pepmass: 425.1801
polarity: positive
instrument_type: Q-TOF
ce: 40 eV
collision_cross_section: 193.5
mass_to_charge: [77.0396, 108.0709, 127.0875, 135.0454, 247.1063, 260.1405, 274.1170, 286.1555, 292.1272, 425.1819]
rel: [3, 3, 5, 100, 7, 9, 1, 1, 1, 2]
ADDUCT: [M+H]+
FORMULA: C20H23F3N4O3
SMILES: COc1ccccc1-c1nc(C2CCN(C3CCN(CC(F)(F)F)C3=O)CC2)no1
NAME: 3-{4-[5-(2-methoxyphenyl)-1,2,4-oxadiazol-3-yl]piperidin-1-yl}-1-(2,2,2-trifluoroethyl)pyrrolidin-2-one
